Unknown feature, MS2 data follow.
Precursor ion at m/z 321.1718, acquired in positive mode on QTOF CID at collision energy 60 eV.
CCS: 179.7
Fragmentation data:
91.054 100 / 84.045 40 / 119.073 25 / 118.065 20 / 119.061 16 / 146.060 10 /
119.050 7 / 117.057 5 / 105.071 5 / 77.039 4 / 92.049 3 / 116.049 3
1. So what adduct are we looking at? [M+H]+
2. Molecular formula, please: C19H20N4O
3. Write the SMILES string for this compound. c1nc2ccccc2n1Cc1ccc(CNC(=O)N2CCC2)cc1
